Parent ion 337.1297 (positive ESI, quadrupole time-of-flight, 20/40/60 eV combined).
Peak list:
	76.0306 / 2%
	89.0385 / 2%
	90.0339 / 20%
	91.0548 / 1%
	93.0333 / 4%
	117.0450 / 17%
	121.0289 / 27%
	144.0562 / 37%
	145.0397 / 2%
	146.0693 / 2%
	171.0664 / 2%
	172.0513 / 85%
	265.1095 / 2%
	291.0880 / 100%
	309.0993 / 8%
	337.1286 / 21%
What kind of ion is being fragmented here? [M+H]+
Give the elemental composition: C18H16N4O3
Structure, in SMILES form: CCOC(=O)c1ccc(NC(=O)c2cccc(-n3cncn3)c2)cc1
Name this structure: ethyl 4-[3-(1H-1,2,4-triazol-1-yl)benzamido]benzoate
